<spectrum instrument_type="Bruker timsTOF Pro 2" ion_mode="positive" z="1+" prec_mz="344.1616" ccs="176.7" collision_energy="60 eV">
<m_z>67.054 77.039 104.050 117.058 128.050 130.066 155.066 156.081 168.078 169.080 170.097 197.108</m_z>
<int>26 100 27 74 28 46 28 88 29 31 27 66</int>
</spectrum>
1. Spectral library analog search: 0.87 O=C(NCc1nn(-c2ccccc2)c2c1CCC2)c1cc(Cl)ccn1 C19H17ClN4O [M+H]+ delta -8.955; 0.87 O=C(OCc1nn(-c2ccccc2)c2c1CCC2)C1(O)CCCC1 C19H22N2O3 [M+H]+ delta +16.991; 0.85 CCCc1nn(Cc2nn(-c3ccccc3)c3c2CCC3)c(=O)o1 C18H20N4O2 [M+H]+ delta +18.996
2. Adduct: [M+H]+
3. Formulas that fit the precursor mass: C14H28F2NO2PS (-0.9 ppm), C16H26FN3S2 (-2.6 ppm), C18H21N3O4 (+3.3 ppm), C10H25N5O6S (+5.2 ppm), C13H22ClN7O2 (+5.7 ppm); 50 CHNOPSFCl formulas within 10 ppm
4. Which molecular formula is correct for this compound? C18H21N3O4
5. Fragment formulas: 197.108 C13H13N2+, 104.050 C7H6N+, 77.039 C6H5+
6. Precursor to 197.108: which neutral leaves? C5H9NO4
7. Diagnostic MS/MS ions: 77.039 = phenyl
8. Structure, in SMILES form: COC(=O)N(C)CC(=O)OCc1nn(-c2ccccc2)c2c1CCC2
